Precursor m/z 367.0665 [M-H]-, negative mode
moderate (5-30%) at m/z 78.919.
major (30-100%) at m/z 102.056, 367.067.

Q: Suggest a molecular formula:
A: C16H21BrN2O3
Q: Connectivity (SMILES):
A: CN(C(=O)C(c1cccc(Br)c1)N1CCCC1)C(C)C(=O)O
Q: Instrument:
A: Bruker timsTOF Pro 2
Q: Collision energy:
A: 20 eV
Q: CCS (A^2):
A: 183.4
